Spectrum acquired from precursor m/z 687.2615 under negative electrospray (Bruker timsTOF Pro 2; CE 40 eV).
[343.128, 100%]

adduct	[2M-H]-
formula	C16H19F3N2O3
rdbe	7
